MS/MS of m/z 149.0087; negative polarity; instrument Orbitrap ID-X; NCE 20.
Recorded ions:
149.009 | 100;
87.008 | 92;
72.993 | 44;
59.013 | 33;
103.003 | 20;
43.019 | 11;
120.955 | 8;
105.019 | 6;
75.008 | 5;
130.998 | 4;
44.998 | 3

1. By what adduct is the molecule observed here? [M-H]-
2. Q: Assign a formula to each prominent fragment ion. 87.008 C3H3O3-, 72.993 C2HO3-, 59.013 C2H3O2-
3. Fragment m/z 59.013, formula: C2H3O2-
4. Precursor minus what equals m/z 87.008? CH2O3
5. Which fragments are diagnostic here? 59.013 = acetate or sugar cross-ring ion
6. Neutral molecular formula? C4H6O6
7. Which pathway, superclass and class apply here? Fatty acids > Fatty Acids and Conjugates
8. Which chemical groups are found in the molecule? carboxylic acid, alcohol
9. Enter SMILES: OC(=O)C(O)C(O)C(=O)O
10. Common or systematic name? Tartaric acid
